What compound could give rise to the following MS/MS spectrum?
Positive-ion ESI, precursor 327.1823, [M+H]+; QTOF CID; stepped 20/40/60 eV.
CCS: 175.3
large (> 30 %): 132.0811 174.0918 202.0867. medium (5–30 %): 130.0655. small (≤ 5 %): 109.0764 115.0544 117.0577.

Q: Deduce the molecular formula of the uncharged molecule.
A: C18H22N4O2
Q: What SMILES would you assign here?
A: CC(=O)N1Cc2ccccc2CC1C(=O)NCCCn1cccn1
